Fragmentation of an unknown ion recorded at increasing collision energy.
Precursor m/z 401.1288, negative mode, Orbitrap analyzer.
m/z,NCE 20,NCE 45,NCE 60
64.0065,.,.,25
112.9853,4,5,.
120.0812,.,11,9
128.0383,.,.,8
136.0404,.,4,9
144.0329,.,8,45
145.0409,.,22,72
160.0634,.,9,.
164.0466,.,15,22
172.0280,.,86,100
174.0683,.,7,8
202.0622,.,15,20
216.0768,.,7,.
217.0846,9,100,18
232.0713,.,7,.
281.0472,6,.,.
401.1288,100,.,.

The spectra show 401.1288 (C19H21N4O4S-) as the strongest signal at low energy, with 172.0280 (C9H4N2O2-) taking its place at high energy.
How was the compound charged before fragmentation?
[M-H]-
Fragmentation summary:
217.0846 C11H11N3O2-, 202.0622 C10H8N3O2-, 172.0280 C9H4N2O2-, 145.0409 C8H5N2O-, 120.0812 C8H10N-, 64.0065 C3N2-
Provide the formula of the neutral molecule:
C19H22N4O4S
What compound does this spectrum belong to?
5-{4-[ETHYL(PHENYL)SULFAMOYL]-5-METHYLFURAN-2-YL}-N,N-DIMETHYL-1H-PYRAZOLE-4-CARBOXAMIDE
Structure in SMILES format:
C(C)N(c1ccccc1)S(=O)(=O)c1cc(-c2[nH]ncc2C(=O)N(C)C)oc1C
